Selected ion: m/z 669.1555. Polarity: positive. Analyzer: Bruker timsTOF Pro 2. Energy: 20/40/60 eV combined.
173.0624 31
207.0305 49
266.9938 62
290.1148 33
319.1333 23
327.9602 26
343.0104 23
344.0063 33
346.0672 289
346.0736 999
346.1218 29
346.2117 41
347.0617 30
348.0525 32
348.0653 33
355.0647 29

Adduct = [2M+Na]+
Neutral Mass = 323.0827
Formula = C15H17NO5S
Smiles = CCc1ccc2occ(C(=O)NC3CS(=O)(=O)CC3O)c2c1
